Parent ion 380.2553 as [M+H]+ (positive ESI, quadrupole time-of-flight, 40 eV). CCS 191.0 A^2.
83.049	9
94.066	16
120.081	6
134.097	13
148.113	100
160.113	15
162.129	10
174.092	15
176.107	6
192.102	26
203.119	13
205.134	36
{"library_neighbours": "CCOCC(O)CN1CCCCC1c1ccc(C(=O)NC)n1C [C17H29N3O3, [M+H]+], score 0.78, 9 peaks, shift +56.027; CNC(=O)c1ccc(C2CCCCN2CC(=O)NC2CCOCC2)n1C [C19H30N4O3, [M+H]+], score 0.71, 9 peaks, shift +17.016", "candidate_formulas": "C17H34FN3O5 (-0.6 ppm), C20H33N3O4 (+2.4 ppm), C13H30FN9O3 (+6.5 ppm); 28 CHNOPSFCl formulas within 10 ppm", "formula": "C20H33N3O4", "name": "5-{1-[2-hydroxy-3-(oxan-4-yloxy)propyl]piperidin-2-yl}-N,1-dimethyl-1H-pyrrole-2-carboxamide", "smiles": "CNC(=O)c1ccc(C2CCCCN2CC(O)COC2CCOCC2)n1C"}
